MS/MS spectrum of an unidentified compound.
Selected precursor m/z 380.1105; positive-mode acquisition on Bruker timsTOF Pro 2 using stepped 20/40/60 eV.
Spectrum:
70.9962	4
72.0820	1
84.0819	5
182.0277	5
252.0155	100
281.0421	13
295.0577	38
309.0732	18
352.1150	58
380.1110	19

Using [M+H]+, the arithmetic 380.1105 - 1.0073 gives 379.1032 Da for M.
Elemental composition C17H21N3O3S2 (+2.1 ppm, RDBE 9), picked from 130 formulas within 10 ppm.
Major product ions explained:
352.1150 C16H22N3O2S2+, loss of carbon monoxide (CO)
309.0732 C14H17N2O2S2+, loss of C3H5NO
295.0577 C13H15N2O2S2+, loss of C4H7NO
281.0421 C12H13N2O2S2+, loss of C5H9NO
252.0155 C11H10NO2S2+, loss of C6H12N2O
84.0819 C5H10N+, loss of C12H12N2O3S2
Output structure CC1C(=O)NCCCN1Cc1csc(-c2ccc(S(C)(=O)=O)cc2)n1, formula C17H21N3O3S2.
